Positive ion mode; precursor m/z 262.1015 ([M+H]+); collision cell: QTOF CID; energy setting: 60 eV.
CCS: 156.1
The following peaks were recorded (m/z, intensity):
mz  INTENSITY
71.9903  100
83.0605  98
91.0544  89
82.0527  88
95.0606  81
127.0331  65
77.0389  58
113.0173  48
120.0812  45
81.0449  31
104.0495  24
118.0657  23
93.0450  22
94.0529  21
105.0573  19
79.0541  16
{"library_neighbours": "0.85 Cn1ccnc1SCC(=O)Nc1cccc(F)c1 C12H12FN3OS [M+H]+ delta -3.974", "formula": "C13H15N3OS", "fragments": "127.0331 C5H7N2S+, 120.0812 C8H10N+, 113.0173 C4H5N2S+, 91.0544 C7H7+, 83.0605 C4H7N2+, 82.0527 C4H6N2+, 77.0389 C6H5+, 71.9903 C2H2NS+", "groups": "amide; thioether; benzene ring; imidazole", "smiles": "CN(C(=O)CSc1nccn1C)c1ccccc1"}
